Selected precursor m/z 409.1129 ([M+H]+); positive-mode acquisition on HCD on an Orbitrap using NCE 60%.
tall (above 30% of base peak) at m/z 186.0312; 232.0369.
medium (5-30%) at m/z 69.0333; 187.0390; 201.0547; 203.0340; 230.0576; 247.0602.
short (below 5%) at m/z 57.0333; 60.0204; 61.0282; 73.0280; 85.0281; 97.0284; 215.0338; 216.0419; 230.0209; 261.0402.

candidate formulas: C19H20O10 (-0.1 ppm), C17H23Cl2F5O (+2.5 ppm), C11H23F2N4O6PS (+3.0 ppm), C15H20Cl2F2N6O (+3.1 ppm), C14H14F2N10OS (+3.8 ppm); 104 CHNOPSFCl formulas within 5 ppm
formula: C19H20O10
fragments: 247.0602 C13H11O5+; 232.0369 C12H8O5+; 230.0576 C13H10O4+; 203.0340 C11H7O4+; 201.0547 C12H9O3+; 187.0390 C11H7O3+; 186.0312 C11H6O3+; 69.0333 C4H5O+
neutral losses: C6H10O5 (an anhydrohexose) to 247.0602
np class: Polyketides > Chromanes
name: Khelloside
smiles: OC1C(O)C(CO)OC(OCc2cc(=O)c3c(OC)c4ccoc4cc3o2)C1O
